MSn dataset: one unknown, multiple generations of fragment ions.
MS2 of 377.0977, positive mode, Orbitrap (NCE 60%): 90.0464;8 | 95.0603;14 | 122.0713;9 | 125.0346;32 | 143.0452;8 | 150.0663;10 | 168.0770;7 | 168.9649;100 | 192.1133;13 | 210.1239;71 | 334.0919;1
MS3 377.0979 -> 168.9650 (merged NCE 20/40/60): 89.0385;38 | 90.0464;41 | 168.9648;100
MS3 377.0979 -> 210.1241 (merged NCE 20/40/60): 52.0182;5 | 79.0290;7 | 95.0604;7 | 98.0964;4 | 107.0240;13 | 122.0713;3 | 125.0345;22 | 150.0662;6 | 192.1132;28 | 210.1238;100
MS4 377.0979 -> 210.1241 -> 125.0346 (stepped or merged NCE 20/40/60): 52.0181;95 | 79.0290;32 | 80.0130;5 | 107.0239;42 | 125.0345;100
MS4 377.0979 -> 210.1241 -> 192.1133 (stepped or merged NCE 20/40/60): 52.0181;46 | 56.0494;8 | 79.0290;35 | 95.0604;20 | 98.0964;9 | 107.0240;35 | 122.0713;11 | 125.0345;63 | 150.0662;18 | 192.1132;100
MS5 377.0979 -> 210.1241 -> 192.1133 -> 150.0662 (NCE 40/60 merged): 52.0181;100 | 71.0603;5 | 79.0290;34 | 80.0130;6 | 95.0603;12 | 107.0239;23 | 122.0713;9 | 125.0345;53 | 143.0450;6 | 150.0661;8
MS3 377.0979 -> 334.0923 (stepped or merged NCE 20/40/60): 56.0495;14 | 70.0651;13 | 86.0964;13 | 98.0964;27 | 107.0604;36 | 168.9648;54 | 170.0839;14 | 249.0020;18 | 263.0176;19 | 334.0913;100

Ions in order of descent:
C17H22BrN4O+ -(C10H16N4O)-> C7H6Br+
C17H22BrN4O+ -(CHNO)-> C16H21BrN3+
Adduct: [M+H]+
Formula: C17H21BrN4O
Smiles: CCCN1CCn2cc(C(=O)NCc3ccc(Br)cc3)nc2C1
Name: N-[(4-BROMOPHENYL)METHYL]-7-PROPYL-5H,6H,7H,8H-IMIDAZO[1,2-A]PYRAZINE-2-CARBOXAMIDE
